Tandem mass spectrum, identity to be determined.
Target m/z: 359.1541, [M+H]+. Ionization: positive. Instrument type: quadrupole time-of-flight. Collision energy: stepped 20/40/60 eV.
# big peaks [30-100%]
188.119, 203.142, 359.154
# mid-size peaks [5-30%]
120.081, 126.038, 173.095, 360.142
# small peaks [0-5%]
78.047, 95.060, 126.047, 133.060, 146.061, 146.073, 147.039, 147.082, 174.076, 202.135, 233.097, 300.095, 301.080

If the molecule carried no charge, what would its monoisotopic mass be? 358.1463
Determine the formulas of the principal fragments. 188.119 C11H14N3+; 146.073 C8H8N3+
Best-fit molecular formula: C18H22N4O2S
What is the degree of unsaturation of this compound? 10
Q: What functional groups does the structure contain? aniline nitrogen; sulfonamide; benzene ring; pyridine; imidazole
Please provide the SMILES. Cc1ccc(S(=O)(=O)Nc2ccc3c(c2)nc(C(C)(C)C)n3C)cn1
